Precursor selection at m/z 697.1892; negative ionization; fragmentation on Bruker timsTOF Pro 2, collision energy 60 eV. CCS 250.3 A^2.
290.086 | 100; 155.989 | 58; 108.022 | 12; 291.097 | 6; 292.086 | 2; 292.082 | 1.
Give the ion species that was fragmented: [2M-H]-
MolecularFormula: C17H19NO5S
Peak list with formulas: 290.086 C15H16NO3S-; 155.989 C6H4O3S-
Number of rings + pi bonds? 9
Structure, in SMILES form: Cc1cc(C)cc(N(C)S(=O)(=O)c2ccc(OCC(=O)O)cc2)c1
